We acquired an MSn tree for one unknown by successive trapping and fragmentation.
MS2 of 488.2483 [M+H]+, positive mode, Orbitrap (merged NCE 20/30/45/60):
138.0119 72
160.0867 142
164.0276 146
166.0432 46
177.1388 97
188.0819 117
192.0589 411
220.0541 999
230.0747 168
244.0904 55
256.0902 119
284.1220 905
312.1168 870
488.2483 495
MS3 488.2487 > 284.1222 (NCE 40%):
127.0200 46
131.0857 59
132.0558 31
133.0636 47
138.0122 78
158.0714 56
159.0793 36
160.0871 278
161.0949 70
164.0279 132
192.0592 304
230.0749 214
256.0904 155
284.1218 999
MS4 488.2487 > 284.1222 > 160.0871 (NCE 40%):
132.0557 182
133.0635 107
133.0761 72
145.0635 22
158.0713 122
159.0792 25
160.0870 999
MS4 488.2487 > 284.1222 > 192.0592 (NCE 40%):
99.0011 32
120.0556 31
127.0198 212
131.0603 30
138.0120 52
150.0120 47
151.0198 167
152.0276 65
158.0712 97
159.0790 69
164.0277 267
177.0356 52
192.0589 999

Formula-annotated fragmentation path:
C28H34N5OS+ -(C12H16N2O)-> C16H18N3S+ -(C7H8S)-> C9H10N3+
C28H34N5OS+ -(C12H16N2O)-> C16H18N3S+ -(C7H8)-> C9H10N3S+
What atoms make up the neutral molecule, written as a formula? C28H33N5OS. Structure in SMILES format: Cc1ccc(Sc2nccnc2N2CCCC(C(=O)N3CCN(c4cccc(C)c4)CC3)C2)cc1. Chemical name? 2-{3-[4-(3-METHYLPHENYL)PIPERAZINE-1-CARBONYL]PIPERIDIN-1-YL}-3-[(4-METHYLPHENYL)SULFANYL]PYRAZINE.
